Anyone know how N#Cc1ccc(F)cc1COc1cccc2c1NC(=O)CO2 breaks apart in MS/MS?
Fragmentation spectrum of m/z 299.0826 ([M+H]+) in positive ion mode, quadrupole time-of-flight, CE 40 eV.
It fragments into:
m/z	intensità
107.0296	0.16
109.0516	0.02
134.0403	1.00
136.0399	0.73
165.0428	0.27
174.0708	0.07
186.0719	0.05
198.0716	0.05
202.0667	0.03
226.0683	0.05
Ion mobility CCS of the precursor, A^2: 158.2
